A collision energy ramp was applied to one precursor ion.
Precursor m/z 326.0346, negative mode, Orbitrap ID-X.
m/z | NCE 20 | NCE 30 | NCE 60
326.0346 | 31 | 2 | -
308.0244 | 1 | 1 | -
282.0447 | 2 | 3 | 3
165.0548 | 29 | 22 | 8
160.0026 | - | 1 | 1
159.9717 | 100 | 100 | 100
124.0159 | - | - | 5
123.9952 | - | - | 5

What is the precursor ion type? [M-H]-. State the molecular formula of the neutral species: C15H15Cl2NO3. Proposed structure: O=C(O)C1C2CCC(C2)C1C(=O)Nc1ccc(Cl)c(Cl)c1. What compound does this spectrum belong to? 3-[(3,4-dichloroanilino)carbonyl]bicyclo[2.2.1]heptane-2-carboxylic acid.
